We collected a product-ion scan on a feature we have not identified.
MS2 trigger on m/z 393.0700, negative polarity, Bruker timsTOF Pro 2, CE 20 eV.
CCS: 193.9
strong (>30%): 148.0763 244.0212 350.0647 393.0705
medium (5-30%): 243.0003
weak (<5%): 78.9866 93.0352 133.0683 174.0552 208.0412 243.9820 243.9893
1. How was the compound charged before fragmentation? [M-H]-
2. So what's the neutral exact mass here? 394.0754
3. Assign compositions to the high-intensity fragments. 243.0003 C9H8ClN2O2S-, 174.0552 C10H8NO2-, 148.0763 C9H10NO-, 93.0352 C6H5O-, 78.9866 CH3O2S-
4. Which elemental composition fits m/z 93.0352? C6H5O-
5. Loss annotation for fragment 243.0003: C9H10O2
6. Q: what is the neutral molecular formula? C18H19ClN2O4S
7. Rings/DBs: 10
8. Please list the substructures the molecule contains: sulfone, urea, benzene ring, aryl chloride
9. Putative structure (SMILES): CC1Oc2ccccc2C1NC(=O)NCc1ccc(S(C)(=O)=O)c(Cl)c1
